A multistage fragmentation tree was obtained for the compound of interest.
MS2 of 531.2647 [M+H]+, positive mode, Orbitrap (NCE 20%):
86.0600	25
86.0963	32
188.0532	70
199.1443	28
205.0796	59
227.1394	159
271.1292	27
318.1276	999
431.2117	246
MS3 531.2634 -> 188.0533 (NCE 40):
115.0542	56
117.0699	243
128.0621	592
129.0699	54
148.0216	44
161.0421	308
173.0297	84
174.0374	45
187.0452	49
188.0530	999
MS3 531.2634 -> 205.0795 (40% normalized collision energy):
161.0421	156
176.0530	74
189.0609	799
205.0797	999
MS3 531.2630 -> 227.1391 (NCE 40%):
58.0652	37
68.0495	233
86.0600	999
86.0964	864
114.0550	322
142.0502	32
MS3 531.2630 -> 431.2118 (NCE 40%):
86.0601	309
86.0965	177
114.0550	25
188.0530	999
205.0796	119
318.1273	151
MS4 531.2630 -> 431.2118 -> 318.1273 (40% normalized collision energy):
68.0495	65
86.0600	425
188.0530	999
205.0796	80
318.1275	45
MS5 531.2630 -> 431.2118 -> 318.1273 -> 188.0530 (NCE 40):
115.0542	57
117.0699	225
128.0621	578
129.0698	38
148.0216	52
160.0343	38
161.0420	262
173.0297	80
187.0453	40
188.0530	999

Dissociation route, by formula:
C27H39N4O5S+ -(C16H29N3O5)-> C11H10NS+
C27H39N4O5S+ -(C16H26N2O5)-> C11H13N2S+
C27H39N4O5S+ -(C16H20N2O2S)-> C11H19N2O3+
C27H39N4O5S+ -(C5H8O2)-> C22H31N4O3S+ -(C6H11NO)-> C16H20N3O2S+ -(C5H10N2O2)-> C11H10NS+
Formula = C27H38N4O5S
Smiles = N(Cc1ccc(-c2scnc2C)cc1)C(=O)C1CC(O)CN1C(=O)C(NC(=O)OC(C)(C)C)C(C)(C)C
Name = (S,R,S)-AHPC-Boc
